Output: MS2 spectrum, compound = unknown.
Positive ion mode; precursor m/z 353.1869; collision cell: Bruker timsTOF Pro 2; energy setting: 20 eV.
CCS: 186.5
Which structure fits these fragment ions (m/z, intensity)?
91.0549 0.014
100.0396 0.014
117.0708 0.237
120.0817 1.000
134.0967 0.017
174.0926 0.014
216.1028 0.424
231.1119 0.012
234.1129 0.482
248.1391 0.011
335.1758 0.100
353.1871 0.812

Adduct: [M+H]+
Formula: C21H24N2O3
Smiles: Cc1ccc(N2CC(C(=O)NCC(CO)c3ccccc3)CC2=O)cc1
